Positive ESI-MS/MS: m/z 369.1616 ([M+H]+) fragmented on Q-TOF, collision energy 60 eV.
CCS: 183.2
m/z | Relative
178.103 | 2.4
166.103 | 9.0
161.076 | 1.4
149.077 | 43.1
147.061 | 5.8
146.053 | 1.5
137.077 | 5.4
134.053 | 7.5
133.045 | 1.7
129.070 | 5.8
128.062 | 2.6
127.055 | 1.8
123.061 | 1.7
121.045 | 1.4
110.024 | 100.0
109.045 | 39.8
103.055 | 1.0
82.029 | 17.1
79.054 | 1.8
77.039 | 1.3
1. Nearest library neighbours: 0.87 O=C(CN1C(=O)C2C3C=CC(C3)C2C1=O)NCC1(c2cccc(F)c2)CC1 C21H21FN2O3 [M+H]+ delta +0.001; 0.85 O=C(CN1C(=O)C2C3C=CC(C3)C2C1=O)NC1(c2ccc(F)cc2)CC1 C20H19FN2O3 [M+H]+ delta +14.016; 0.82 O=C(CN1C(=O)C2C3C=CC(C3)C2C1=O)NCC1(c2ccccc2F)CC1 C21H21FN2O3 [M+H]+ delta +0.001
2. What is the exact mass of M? 368.1536
3. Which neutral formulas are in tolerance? C23H25ClO2 (0.0 ppm), C15H27Cl2FN4O (-0.7 ppm), C21H21FN2O3 (+1.9 ppm), C15H30Cl2N4S (-6.8 ppm), C18H31Cl2FS (+9.7 ppm); 83 CHNOPSFCl formulas within 10 ppm
4. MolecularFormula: C21H21FN2O3
5. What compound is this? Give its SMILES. C(=O)(CN1C(=O)C2C3C=CC(C3)C2C1=O)N1CCc2cc(F)ccc2C1C
